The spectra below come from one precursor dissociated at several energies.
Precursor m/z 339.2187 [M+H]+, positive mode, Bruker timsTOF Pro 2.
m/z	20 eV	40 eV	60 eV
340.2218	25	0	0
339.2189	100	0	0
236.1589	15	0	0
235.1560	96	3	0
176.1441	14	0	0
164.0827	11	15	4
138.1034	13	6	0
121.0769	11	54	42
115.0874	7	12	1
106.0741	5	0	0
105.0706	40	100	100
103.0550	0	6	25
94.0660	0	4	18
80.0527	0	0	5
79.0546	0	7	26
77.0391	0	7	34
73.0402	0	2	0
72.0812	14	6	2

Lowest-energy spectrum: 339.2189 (C20H27N4O+) on top. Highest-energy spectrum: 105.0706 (C8H9+) on top.
Q: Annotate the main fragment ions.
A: 235.1560 C12H19N4O+, 176.1441 C12H18N+, 164.0827 C8H10N3O+, 138.1034 C7H12N3+, 121.0769 C7H9N2+, 115.0874 C5H11N2O+, 105.0706 C8H9+, 103.0550 C8H7+
Q: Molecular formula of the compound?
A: C20H26N4O
Q: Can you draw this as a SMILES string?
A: CC(c1ccccc1)N(CC1CC1)C(=O)NC1CCc2[nH]ncc2C1
